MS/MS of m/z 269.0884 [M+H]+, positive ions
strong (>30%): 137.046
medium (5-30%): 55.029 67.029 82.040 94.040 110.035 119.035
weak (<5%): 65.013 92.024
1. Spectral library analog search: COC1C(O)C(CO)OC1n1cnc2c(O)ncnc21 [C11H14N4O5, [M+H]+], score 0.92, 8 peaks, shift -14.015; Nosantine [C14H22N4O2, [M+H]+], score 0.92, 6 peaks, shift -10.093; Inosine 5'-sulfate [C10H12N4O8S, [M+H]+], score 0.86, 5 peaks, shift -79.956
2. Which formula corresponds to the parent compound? C10H12N4O5
3. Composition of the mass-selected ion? C10H13N4O5+
4. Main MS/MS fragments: 137.046 C5H5N4O+; 119.035 C5H3N4+
5. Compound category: Nucleosides, nucleotides, and analogues / Purine nucleosides
6. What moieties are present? alcohol; imidazole; pyrimidine
7. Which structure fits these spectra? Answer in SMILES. O=c1nc[nH]c2c1ncn2C1OC(CO)C(O)C1O
8. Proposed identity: inosine
9. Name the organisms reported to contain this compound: Homo sapiens, Fritillaria thunbergii and others
10. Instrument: Orbitrap ID-X, MSn scans merged into one pseudo-MS2
11. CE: merged NCE 15/20/40/60
